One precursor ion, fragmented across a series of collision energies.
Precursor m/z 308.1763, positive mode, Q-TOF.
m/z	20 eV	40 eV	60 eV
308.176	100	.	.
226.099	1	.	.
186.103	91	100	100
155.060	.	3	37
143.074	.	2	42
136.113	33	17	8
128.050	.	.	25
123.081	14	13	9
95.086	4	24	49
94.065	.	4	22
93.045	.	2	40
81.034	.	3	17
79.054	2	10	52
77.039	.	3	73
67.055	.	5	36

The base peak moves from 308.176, C19H22N3O+, at the lowest energy to 186.103, C11H12N3+, at the highest.
adduct: [M+H]+
formula: C19H21N3O
smiles: C12CCCCC1C2C(=O)N(C)c1ccc(-c2ccccc2)nn1
